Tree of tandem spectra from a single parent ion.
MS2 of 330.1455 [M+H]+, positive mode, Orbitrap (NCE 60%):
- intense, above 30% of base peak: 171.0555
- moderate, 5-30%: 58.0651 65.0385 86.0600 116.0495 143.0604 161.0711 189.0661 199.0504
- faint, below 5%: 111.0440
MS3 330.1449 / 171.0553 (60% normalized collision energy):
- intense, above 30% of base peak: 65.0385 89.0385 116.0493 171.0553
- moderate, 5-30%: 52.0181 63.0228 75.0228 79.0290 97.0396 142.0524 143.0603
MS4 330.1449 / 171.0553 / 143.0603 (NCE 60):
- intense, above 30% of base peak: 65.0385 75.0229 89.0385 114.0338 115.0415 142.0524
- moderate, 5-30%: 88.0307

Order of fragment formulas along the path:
C17H20N3O4+, minus C7H13NO3 gives C10H7N2O+, minus CO gives C9H7N2+
Write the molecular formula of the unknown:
C17H19N3O4
Which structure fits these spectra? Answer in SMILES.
c1cnc(Oc2cccc(C(=O)N3CCOCC3CCO)c2)cn1
